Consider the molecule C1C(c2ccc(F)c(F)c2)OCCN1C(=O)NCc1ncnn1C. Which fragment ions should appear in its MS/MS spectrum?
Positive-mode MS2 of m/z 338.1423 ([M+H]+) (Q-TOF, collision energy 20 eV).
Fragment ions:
96.0560: 0.067 C4H6N3+,
139.0620: 1.000 C5H7N4O+,
200.0886: 0.311 C10H12F2NO+,
338.1428: 0.067 C15H18F2N5O2+
